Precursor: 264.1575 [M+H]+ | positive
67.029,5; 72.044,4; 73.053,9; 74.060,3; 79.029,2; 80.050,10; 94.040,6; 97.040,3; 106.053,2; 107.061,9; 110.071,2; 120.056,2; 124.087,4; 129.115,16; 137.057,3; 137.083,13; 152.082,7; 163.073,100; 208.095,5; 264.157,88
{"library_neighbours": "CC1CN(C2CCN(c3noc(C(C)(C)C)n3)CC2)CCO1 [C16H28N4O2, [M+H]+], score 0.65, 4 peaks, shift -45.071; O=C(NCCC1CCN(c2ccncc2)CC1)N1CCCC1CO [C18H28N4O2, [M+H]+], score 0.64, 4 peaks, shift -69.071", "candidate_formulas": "C8H18FN7O2 (-1.4 ppm), C11H17N7O (+2.9 ppm), C6H17F4N7 (+7.9 ppm), C10H21N3O5 (+8.0 ppm); 12 CHNOPSFCl formulas within 10 ppm", "formula": "C11H17N7O", "neutral_losses": "C4H8 (butene) to 208.095", "rdbe": "7", "smiles": "CC(Nc1ccc2nnnn2n1)C(=O)NC(C)(C)C", "instrument": "Bruker timsTOF Pro 2", "collision_energy": "stepped 20/40/60 eV", "ccs": "169.8"}
